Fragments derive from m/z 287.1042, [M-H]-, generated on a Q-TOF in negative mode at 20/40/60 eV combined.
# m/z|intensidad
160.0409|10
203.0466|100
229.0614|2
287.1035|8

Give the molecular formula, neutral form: C15H16N2O4. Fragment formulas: 203.0466 C10H7N2O3-, 160.0409 C9H6NO2-. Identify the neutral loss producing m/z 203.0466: C5H8O. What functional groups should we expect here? amide, imide, alcohol, benzene ring. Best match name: 2-methyl-1,3-dioxo-N-[(1r,3s)-3-hydroxy-3-methylcyclobutyl]-2,3-dihydro-1H-isoindole-5-carboxamide. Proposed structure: CN1C(=O)c2ccc(C(=O)NC3CC(C)(O)C3)cc2C1=O.
